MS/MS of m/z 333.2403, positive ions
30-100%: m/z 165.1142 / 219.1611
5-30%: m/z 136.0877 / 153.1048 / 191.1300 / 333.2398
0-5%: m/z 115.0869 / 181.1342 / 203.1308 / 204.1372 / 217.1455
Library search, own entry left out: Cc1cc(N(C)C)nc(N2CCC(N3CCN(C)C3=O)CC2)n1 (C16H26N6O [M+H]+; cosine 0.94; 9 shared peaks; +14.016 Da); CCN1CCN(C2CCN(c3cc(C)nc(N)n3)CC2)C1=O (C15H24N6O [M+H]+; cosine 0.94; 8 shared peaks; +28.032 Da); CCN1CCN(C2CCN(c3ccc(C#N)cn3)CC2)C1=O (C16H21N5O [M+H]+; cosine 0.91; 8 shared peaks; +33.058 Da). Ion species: [M+H]+. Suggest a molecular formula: C17H28N6O. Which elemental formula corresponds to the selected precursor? C17H29N6O+. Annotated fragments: 219.1611 C12H19N4+; 191.1300 C10H15N4+; 165.1142 C8H13N4+. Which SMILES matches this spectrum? CCN1CCN(C2CCN(c3nc(C)cc(N(C)C)n3)CC2)C1=O. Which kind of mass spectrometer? Bruker timsTOF Pro 2. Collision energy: 40 eV. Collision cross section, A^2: 180.1.
